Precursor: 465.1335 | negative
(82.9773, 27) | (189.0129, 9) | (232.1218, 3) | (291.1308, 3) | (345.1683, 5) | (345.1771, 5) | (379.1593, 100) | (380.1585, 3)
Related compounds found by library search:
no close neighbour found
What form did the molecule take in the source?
[M+Cl]-
What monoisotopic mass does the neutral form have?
430.1639
Candidate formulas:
C22H24F2N4OS (+0.5 ppm), C17H36ClN2O2PS2 (-0.8 ppm), C14H28F2N6O3S2 (+2.0 ppm); 184 CHNOPSFCl formulas within 10 ppm
Neutral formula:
C22H24F2N4OS
Assigned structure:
O=C(Cn1c(SC(F)F)nc2ccccc21)NC1CCN(Cc2ccccc2)CC1
Which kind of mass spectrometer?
Bruker timsTOF Pro 2
Energy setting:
40 eV
Collision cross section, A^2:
214.0
